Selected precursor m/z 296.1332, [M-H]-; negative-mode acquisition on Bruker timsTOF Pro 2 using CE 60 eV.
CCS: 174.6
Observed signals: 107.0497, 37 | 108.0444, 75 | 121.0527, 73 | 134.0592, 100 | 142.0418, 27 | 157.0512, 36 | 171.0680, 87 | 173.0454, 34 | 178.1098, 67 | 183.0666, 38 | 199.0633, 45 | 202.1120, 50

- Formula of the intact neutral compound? C13H17F2N5O
- Any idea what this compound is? 3,3-difluoro-N-[2-(piperazin-1-yl)pyrimidin-5-yl]cyclobutane-1-carboxamide
- Can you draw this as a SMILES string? O=C(Nc1cnc(N2CCNCC2)nc1)C1CC(F)(F)C1
